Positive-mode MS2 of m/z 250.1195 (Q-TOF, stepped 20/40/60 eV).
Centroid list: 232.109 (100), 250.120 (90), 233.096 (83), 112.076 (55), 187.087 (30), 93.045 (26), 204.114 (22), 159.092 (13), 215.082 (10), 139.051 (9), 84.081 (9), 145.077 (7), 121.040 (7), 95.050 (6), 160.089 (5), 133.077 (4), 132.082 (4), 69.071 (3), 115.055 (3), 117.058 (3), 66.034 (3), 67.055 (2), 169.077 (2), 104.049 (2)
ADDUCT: [M+H]+
NEUTRAL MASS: 249.1113
FORMULA: C12H15N3O3
GROUPS: carboxylic acid, lactam, aniline nitrogen, pyridine
SMILES: CC1NC(=O)CCC1Nc1cccc(C(=O)O)n1
